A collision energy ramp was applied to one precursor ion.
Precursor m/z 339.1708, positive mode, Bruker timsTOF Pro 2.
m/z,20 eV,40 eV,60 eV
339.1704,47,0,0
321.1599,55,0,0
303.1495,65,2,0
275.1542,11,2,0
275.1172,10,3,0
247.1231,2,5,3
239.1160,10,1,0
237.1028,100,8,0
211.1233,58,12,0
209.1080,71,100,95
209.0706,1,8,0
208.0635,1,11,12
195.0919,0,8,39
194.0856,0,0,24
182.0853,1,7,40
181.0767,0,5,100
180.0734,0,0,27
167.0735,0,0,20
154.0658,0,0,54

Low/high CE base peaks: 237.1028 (C15H13N2O+) / 181.0767 (C12H9N2+).
1. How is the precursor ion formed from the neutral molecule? [M+H]+
2. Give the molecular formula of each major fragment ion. 321.1599 C20H21N2O2+, 303.1495 C20H19N2O+, 275.1542 C19H19N2+, 239.1160 C15H15N2O+, 237.1028 C15H13N2O+, 211.1233 C14H15N2+, 209.1080 C14H13N2+, 208.0635 C13H8N2O+
3. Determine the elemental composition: C20H22N2O3
4. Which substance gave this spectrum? N-(9-ethyl-9H-carbazol-3-yl)-2-hydroxy-2-(1-hydroxycyclobutyl)acetamide
5. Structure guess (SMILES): CCn1c2ccccc2c2cc(NC(=O)C(O)C3(O)CCC3)ccc21
